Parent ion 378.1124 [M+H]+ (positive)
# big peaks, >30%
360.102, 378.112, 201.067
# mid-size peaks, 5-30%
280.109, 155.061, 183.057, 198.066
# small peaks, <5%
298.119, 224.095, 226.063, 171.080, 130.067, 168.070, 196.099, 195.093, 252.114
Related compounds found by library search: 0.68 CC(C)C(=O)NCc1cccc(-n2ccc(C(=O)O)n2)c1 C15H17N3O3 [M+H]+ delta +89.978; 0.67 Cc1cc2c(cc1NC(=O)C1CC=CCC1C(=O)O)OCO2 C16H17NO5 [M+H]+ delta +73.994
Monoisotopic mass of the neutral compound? 377.1045
Which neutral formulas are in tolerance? C9H21ClFN7O4S (+0.8 ppm), C17H19N3O5S (+1.5 ppm), C20H16ClN5O (+2.1 ppm), C9H24ClN7O3S2 (-5.1 ppm), C15H22ClFN3O3P (-5.3 ppm); 124 CHNOPSFCl formulas within 10 ppm
Formula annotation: C17H19N3O5S
Formula, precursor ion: C17H20N3O5S+
Which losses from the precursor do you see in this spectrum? H2O (water) to 360.102
Does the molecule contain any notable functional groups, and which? carboxylic acid, amide, sulfone, benzene ring, pyrazole
Structure, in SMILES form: CS(=O)(=O)C1(C(=O)NCc2cccc(-n3ccc(C(=O)O)n3)c2)CCC1
MS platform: Bruker timsTOF Pro 2
Which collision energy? stepped 20/40/60 eV
Collision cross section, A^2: 178.9
